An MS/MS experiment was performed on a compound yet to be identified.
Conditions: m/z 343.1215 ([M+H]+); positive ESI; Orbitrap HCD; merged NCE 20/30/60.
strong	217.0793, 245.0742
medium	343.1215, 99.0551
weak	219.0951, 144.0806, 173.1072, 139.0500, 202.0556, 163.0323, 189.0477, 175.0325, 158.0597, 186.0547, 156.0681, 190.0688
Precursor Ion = C17H19N4O2S+
Formula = C17H18N4O2S
Groups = amide; nitrile; thioether; pyridine
Smiles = Cc1cc(NC(=O)CSc2nc3c(cc2C#N)CCCCC3)no1
